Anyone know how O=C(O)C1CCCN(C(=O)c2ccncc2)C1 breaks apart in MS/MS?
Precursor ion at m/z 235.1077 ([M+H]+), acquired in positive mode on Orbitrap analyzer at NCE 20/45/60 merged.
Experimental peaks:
m/z 56.0492 (0.026) C3H6N+ | m/z 79.0412 (0.069) C5H5N+ | m/z 80.0491 (0.659) C5H6N+ | m/z 82.0647 (0.027) C5H8N+ | m/z 106.0283 (0.029) C6H4NO+ | m/z 108.0440 (0.041) C6H6NO+ | m/z 128.0702 (0.042) C6H10NO2+ | m/z 235.1076 (1.000) C12H15N2O3+
